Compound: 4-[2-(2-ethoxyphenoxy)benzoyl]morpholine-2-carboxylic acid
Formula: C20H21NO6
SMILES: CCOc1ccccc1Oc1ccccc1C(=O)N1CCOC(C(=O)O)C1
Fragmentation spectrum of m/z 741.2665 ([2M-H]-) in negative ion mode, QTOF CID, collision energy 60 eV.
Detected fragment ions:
intense | 134.0599,282.1133,370.1288
moderate | 87.0106 [C3H3O3-],107.0373 [C6H5NO-],108.0445,115.0399 [C5H7O3-],136.0782 [C8H10NO-],162.0901,185.0636 [C12H9O2-],254.0832 [C15H12NO3-]
faint | 115.0441 [C8H5N-],135.0467 [C8H7O2-]
CCS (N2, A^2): 263.0
